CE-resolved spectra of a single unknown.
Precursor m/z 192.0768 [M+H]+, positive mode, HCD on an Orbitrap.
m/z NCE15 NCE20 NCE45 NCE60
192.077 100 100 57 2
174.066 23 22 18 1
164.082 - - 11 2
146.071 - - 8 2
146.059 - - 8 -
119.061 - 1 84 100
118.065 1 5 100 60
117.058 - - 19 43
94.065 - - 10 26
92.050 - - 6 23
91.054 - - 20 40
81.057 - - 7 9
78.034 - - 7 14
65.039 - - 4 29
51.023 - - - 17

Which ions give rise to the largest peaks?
174.066 C9H8N3O+; 164.082 C8H10N3O+; 78.034 C5H4N+; 65.039 C5H5+; 51.023 C4H3+
Write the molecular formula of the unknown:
C9H9N3O2
Q: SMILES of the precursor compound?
Cn1ccc(-c2cc(C(=O)O)[nH]n2)c1
